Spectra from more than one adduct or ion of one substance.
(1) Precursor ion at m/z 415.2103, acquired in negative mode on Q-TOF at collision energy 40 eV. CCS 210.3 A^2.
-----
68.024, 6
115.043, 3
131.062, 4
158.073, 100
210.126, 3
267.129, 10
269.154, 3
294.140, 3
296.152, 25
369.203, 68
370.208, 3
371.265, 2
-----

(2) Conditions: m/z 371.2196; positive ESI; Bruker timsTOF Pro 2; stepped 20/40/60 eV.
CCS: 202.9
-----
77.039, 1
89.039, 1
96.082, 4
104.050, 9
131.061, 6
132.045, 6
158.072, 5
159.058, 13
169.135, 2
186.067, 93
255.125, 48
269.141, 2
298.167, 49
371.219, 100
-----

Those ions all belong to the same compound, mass 370.2121 from 415.2103 as [M+HCOO]-, 370.2123 from 371.2196 as [M+H]+.
Formula: C19H26N6O2
Fragments: from the [M+HCOO]- precursor, 369.203 C19H25N6O2-, 296.152 C16H18N5O-, 158.073 C9H8N3-, 131.062 C8H7N2-, 68.024 C2H2N3-
Smiles: Cc1cc(C(=O)NC2CCN(CC(=O)N(C)C)CC2)ccc1-n1cncn1
Name: N-{1-[(dimethylcarbamoyl)methyl]piperidin-4-yl}-3-methyl-4-(1H-1,2,4-triazol-1-yl)benzamide
